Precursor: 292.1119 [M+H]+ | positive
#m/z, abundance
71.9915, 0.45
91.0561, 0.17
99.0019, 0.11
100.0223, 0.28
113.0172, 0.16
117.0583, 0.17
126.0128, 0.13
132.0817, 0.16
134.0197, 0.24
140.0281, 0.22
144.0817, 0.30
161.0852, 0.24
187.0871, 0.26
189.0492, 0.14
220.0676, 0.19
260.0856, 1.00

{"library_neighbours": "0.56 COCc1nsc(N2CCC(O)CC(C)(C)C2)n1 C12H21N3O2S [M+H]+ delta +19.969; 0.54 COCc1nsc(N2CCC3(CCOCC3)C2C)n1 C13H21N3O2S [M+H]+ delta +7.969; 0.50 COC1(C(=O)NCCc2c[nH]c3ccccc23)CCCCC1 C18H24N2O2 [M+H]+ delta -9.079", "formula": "C14H17N3O2S", "smiles": "COCc1nsc(N2CCOC(c3ccccc3)C2)n1", "instrument": "Bruker timsTOF Pro 2", "collision_energy": "40 eV", "ccs": "167.8"}
